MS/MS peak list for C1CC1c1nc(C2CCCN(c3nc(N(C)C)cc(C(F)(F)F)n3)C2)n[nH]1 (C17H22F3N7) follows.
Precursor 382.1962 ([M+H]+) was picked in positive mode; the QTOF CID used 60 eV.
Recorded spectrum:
**Large [over 30%]** 92.050, 160.087, 165.064, 176.119, 190.059, 207.086, 219.086, 233.101, 259.117
**Medium [5 to 30%]** 136.087, 148.087, 161.033, 161.095, 170.053, 245.101, 273.132
Collision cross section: 184.7
